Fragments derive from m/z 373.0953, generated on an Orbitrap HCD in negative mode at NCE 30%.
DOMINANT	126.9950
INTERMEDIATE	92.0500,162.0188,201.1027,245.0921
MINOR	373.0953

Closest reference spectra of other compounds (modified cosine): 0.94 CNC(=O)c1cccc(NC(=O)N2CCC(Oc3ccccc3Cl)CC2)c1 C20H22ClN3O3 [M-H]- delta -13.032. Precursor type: [M-H]-. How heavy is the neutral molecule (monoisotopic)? 374.1033. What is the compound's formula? C19H19ClN2O4. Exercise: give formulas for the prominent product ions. 245.0921 C13H13N2O3-; 201.1027 C12H13N2O-; 162.0188 C8H4NO3-; 126.9950 C6H4ClO-; 92.0500 C6H6N-. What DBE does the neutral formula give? 11. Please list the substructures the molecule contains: carboxylic acid; urea; benzene ring; piperidine; aryl chloride. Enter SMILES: O=C(O)c1cccc(NC(=O)N2CCC(Oc3ccccc3Cl)CC2)c1.
